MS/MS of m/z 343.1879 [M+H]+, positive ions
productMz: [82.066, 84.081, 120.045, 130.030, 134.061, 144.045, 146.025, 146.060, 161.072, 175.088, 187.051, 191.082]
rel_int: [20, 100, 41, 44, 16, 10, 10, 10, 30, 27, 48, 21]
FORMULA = C17H22N6O2
FRAGMENTS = 191.082 C10H11N2O2+; 175.088 C10H11N2O+; 161.072 C9H9N2O+; 134.061 C8H8NO+; 130.030 C8H4NO+; 120.045 C7H6NO+; 84.081 C5H10N+; 82.066 C5H8N+
DIAGNOSTIC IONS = 84.081 = tetrahydropyridinium (piperidine type)
SMILES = CCNC(=O)c1ccc(NC(=O)c2cn(C3CCNCC3)nn2)cc1
INSTRUMENT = Bruker timsTOF Pro 2
COLLISION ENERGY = 40 eV
CCS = 179.7
